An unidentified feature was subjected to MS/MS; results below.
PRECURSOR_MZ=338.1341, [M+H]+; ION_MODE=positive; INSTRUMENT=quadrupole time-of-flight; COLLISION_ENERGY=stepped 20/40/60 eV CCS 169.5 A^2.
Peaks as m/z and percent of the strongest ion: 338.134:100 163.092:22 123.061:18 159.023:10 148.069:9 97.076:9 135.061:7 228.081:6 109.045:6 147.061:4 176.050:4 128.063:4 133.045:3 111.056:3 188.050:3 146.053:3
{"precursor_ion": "C16H21FN3O2S+", "formula": "C16H20FN3O2S", "rdbe": "8", "smiles": "c1(C2CCCN2S(=O)(=O)c2c(C)cnn2C)ccc(F)cc1C"}
